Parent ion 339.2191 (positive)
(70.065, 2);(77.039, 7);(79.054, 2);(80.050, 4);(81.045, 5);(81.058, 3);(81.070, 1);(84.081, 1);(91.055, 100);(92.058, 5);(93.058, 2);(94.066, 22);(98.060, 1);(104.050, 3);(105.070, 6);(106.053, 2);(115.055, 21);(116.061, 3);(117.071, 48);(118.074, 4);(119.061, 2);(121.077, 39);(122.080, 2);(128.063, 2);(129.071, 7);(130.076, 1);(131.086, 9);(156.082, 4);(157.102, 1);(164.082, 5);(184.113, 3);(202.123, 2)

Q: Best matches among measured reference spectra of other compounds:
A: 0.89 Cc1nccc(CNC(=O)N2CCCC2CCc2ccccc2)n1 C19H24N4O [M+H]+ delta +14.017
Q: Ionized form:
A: [M+H]+
Q: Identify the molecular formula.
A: C20H26N4O
Q: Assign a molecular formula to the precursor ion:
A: C20H27N4O+
Q: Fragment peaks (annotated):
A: 121.077 C7H9N2+, 117.071 C9H9+, 115.055 C9H7+, 94.066 C6H8N+, 91.055 C7H7+
Q: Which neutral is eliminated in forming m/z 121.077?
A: C13H18N2O
Q: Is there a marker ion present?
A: 91.055 = benzyl/tropylium; 77.039 = phenyl
Q: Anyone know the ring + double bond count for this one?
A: 10
Q: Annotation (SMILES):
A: O=C(NC1CCc2[nH]ncc2C1)N1CCCC1CCc1ccccc1
Q: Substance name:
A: 2-(2-phenylethyl)-N-(4,5,6,7-tetrahydro-1H-indazol-5-yl)pyrrolidine-1-carboxamide
Q: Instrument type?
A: Bruker timsTOF Pro 2
Q: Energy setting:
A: 60 eV
Q: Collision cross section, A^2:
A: 183.8
